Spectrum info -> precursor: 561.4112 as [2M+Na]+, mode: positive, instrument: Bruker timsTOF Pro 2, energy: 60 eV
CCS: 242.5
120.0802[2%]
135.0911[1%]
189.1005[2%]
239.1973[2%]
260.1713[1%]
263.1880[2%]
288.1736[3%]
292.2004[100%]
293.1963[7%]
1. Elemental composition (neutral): C14H27N3O2
2. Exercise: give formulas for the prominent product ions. 292.2004 C14H27N3NaO2+
3. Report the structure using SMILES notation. CCC(CC)(CNC(=O)N1CC2CCC2(N)C1)OC
